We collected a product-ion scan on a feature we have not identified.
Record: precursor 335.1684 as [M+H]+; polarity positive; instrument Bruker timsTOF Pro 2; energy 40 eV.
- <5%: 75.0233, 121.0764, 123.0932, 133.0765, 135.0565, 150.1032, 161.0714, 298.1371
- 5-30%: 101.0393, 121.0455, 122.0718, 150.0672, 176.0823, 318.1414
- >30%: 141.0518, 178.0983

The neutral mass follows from [M+H]+ as 335.1684 - 1.0073 = 334.1611 Da.
Formula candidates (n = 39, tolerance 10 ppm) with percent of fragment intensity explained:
C12H18N10O2 -0.9 ppm, 94%
C14H21F3N4O2 -1.6 ppm, 89%
C17H20F2N4O +1.8 ppm, 99%
C10H17F3N10 +6.4 ppm, 94%
C12H23FN6O2S +7.2 ppm, 89%
Most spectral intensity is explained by C17H20F2N4O; it sits at +1.8 ppm with RDBE 9.
Going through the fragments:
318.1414 C17H18F2N3O+, loss of ammonia (H3N)
178.0983 C9H12N3O+, loss of C8H9F2N
176.0823 C9H10N3O+, loss of C8H11F2N
150.0672 C7H8N3O+, loss of C10H13F2N
141.0518 C8H7F2+, loss of C9H14N4O
Cleavage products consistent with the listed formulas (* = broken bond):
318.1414 *C(=O)c1c[nH]c(C2CCN(C(C)c3c(F)cccc3F)CC2)n1
176.0823 *C(=O)c1c[nH]c(C2CCN(*)CC2)n1
141.0518 *C(C)c1c(F)cccc1F
Hence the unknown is CC(c1c(F)cccc1F)N1CCC(c2nc(C(N)=O)c[nH]2)CC1, corresponding to C17H20F2N4O.
